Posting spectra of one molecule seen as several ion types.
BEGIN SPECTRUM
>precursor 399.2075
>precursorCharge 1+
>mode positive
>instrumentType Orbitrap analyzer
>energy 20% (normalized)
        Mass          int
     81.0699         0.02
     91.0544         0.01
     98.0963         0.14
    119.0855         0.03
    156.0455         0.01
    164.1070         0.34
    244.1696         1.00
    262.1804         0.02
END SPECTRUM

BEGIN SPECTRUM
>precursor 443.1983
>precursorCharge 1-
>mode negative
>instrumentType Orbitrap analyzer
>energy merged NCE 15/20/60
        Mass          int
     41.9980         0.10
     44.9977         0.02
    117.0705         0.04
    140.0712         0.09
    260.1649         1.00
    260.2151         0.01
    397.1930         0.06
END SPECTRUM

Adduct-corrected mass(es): 398.2002 from 399.2075 as [M+H]+; 398.2001 from 443.1983 as [M+HCOO]-.
{"formula": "C23H27FN2O3", "fragments": "from the [M+HCOO]- precursor, 397.1930 C23H26FN2O3-, 260.1649 C16H22NO2-, 140.0712 C7H10NO2-, 117.0705 C9H9-, 41.9980 CNO-", "smiles": "CCC(C(=O)NC1CCCC(OC(=O)Nc2ccc(F)cc2)C1)c1ccccc1"}
